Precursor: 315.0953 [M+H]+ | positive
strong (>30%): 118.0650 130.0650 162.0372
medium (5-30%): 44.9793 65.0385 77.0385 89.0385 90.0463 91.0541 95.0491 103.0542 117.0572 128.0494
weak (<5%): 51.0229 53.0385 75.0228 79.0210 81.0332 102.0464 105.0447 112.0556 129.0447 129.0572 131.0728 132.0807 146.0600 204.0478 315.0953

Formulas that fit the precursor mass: C15H17F2O3P (-1.0 ppm), C9H11FN8O4 (-2.2 ppm), C17H15FN2OS (-2.8 ppm); 34 CHNOPSFCl formulas within 5 ppm
Write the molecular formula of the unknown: C17H15FN2OS
What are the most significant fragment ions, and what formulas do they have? 162.0372 C9H8NS+, 130.0650 C9H8N+, 118.0650 C8H8N+
Best-matching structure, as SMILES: Cc1[nH]c2ccccc2c1SCC(=O)Nc1ccc(F)cc1
MS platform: Orbitrap ID-X, MSn scans merged into one pseudo-MS2
CE: NCE 15/20/40/60 merged
